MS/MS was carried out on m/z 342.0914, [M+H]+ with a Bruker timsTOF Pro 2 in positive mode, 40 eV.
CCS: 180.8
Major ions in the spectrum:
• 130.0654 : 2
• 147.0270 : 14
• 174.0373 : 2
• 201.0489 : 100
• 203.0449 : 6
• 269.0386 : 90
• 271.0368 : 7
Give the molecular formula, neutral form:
C17H15N3O3S
Identify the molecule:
2-benzyl-6-(3-hydroxyazetidine-1-carbonyl)-5H-[1,3]thiazolo[3,2-a]pyrimidin-5-one
Predicted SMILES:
O=C(c1cnc2sc(Cc3ccccc3)cn2c1=O)N1CC(O)C1
